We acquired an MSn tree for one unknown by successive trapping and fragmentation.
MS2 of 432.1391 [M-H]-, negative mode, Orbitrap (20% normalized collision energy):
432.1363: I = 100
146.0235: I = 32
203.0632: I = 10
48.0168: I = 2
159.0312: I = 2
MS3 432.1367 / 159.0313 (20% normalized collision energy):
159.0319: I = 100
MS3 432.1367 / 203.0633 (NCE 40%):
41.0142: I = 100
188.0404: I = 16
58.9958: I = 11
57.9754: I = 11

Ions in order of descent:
C24H22N3O3S-, minus C15H17N2OS gives C9H5NO2-
C24H22N3O3S-, minus C13H11NO3 gives C11H11N2S-
{"formula": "C24H23N3O3S", "smiles": "Cc1ccc(-c2nc(NC(=O)C(C(C)C)N3C(=O)c4ccccc4C3=O)sc2C)cc1"}
